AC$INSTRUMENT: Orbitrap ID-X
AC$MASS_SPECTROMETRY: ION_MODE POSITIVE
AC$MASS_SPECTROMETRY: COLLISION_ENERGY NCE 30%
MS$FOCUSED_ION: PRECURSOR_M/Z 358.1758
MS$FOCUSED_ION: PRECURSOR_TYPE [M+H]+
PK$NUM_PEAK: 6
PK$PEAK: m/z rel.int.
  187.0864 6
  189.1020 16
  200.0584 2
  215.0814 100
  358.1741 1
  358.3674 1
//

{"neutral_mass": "357.1689", "formula": "C19H23N3O4", "rdbe": "10", "groups": "carboxylic acid; amide; methoxy; benzene ring; pyrazole", "smiles": "COc1ccccc1-c1nn(C)cc1C(=O)NC1CCC(C(=O)O)CC1", "name": "4-[3-(2-methoxyphenyl)-1-methyl-1H-pyrazole-4-amido]cyclohexane-1-carboxylic acid"}
